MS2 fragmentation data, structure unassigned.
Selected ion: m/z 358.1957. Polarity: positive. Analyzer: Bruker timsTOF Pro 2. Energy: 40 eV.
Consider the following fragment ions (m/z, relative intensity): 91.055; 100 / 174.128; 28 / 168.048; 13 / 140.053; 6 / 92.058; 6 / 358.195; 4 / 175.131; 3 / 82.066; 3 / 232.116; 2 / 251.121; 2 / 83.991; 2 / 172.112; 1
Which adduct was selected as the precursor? [M+H]+. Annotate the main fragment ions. 174.128 C12H16N+, 168.048 C8H10NOS+, 140.053 C7H10NS+, 91.055 C7H7+. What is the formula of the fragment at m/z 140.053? C7H10NS+. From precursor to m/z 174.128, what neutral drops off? C8H12N2OS. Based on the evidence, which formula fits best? C20H27N3OS. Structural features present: amide; tertiary amine; benzene ring; piperidine; thiazole. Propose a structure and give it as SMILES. CC(C)(C)c1ncc(C(=O)NC2CCN(Cc3ccccc3)CC2)s1.
